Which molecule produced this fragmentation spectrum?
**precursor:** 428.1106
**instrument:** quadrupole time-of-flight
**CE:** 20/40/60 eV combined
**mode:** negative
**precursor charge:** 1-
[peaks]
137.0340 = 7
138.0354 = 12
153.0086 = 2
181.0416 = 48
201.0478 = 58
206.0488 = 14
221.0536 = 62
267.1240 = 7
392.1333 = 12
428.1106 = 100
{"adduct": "[M-H]-", "neutral_mass": "429.1179", "precursor_ion": "C18H18ClF3N5O2-", "fragments": "392.1333 C18H17F3N5O2-; 206.0488 C10H9ClN3-; 181.0416 C8H6FN2O2-", "neutral_losses": "ClH (hydrogen chloride) to 392.1333", "formula": "C18H19ClF3N5O2", "rdbe": "10", "groups": "amide; lactam; pyridine; pyrazole; trifluoromethyl; aryl chloride", "smiles": "Cc1cc(C)n(-c2ccc(Cl)c(C(=O)NC3CCCN(CC(F)(F)F)C3=O)n2)n1"}
